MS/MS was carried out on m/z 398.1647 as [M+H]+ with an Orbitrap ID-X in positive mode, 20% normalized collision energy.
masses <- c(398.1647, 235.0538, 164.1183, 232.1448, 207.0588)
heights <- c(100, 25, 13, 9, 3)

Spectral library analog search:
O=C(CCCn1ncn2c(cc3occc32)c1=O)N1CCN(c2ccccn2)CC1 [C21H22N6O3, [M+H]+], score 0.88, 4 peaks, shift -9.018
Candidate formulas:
C20H29ClNO3P (+0.2 ppm), C20H23N5O2S (+0.4 ppm), C10H27ClF2N7O3P (+1.2 ppm), C18H30Cl2FNO3 (-3.2 ppm), C18H28N3O3PS (-3.7 ppm); 54 CHNOPSFCl formulas within 5 ppm
Suggest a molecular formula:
C20H23N5O2S
Precursor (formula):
C20H24N5O2S+
What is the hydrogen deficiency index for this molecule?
12
Any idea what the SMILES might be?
O=C(CCCN1C(=O)CSc2ncccc21)N1CCN(c2ccccn2)CC1
Compound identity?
1-{4-OXO-4-[4-(PYRIDIN-2-YL)PIPERAZIN-1-YL]BUTYL}-1H,2H,3H-PYRIDO[2,3-B][1,4]THIAZIN-2-ONE
